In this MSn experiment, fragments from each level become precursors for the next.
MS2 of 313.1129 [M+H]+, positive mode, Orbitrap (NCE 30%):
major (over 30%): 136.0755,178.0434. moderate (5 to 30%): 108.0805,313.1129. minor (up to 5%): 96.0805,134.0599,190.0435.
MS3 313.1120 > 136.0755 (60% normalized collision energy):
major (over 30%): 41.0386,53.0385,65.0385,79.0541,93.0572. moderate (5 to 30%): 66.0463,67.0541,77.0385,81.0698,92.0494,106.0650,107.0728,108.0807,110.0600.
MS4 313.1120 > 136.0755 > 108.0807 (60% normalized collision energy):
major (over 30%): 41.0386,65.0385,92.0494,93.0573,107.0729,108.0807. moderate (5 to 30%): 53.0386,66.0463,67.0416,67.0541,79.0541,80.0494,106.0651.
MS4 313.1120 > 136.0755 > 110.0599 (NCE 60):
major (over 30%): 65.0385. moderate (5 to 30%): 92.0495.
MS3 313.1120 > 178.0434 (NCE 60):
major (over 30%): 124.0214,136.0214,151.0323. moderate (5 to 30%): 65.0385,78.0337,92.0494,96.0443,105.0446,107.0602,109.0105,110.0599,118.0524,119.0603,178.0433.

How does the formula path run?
C16H17N4OS+ -(C8H7N3S)-> C8H10NO+ -(CO)-> C7H10N+
C16H17N4OS+ -(C8H7N3S)-> C8H10NO+ -(C2H2)-> C6H8NO+
C16H17N4OS+ -(C8H9NO)-> C8H8N3S+
1. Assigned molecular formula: C16H16N4OS
2. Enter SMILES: Cc1ccc(C)n1CC(=O)Nc1nc(-c2ccccn2)cs1
